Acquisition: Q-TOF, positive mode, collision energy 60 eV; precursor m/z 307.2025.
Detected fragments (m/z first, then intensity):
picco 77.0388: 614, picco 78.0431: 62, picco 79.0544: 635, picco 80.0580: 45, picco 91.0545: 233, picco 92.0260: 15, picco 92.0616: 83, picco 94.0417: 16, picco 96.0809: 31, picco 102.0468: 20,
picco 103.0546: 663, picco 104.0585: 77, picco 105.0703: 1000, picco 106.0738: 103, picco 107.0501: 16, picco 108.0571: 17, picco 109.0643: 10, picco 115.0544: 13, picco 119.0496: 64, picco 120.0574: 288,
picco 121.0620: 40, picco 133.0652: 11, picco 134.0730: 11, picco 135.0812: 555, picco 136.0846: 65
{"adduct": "[M+H]+", "formula": "C17H26N2O3", "smiles": "CNC(=O)CC1(O)CCCN(CCc2ccc(OC)cc2)C1", "name": "2-{3-hydroxy-1-[2-(4-methoxyphenyl)ethyl]piperidin-3-yl}-N-methylacetamide"}
